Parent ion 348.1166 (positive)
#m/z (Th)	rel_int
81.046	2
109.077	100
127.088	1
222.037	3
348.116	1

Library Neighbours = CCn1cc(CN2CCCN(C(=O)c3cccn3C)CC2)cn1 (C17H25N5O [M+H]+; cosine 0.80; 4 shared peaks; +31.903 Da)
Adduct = [M+H]+
Formula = C17H15F2N3O3
Smiles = O=C(Cc1coc(-c2ccc(F)c(F)c2)n1)OCCCn1cccn1
Instrument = Bruker timsTOF Pro 2
Collision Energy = 20 eV
